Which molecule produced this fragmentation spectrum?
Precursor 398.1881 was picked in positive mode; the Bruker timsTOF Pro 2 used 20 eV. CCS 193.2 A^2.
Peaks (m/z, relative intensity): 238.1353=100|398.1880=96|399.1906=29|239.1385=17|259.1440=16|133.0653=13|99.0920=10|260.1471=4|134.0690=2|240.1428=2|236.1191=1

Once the [M+H]+ adduct is accounted for, M = 398.1881 - 1.0073 = 397.1808 Da.
85 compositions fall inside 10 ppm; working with C22H24FN3O3 (+1.6 ppm; RDBE 12).
Proposed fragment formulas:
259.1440 C15H19N2O2+, loss of C7H6FNO
238.1353 C12H17FN3O+, loss of C10H8O2
133.0653 C9H9O+, loss of C13H16FN3O2
99.0920 C5H11N2+, loss of C17H14FNO3
Interpreted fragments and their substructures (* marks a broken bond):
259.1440 *CN1CCN(C(=O)Cc2ccc3c(c2)CCO3)CC1
238.1353 *N1CCN(CC(=O)Nc2ccc(F)cc2)CC1
133.0653 *Cc1ccc2c(c1)CCO2
99.0920 *CN1CCN(*)CC1
Matched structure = 2-{4-[2-(2,3-dihydro-1-benzofuran-5-yl)acetyl]piperazin-1-yl}-N-(4-fluorophenyl)acetamide, C22H24FN3O3, c1cc(NC(=O)CN2CCN(C(=O)Cc3ccc4c(c3)CCO4)CC2)ccc1F
